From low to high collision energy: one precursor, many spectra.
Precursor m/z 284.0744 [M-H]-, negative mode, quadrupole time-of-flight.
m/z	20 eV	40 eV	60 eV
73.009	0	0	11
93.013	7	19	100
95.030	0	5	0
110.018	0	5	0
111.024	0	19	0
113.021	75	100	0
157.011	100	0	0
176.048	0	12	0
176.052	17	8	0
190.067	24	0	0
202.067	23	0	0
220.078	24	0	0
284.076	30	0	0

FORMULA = C13H13F2NO4
SMILES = O=C(O)CC1CN(C(=O)c2cc(F)ccc2F)CCO1
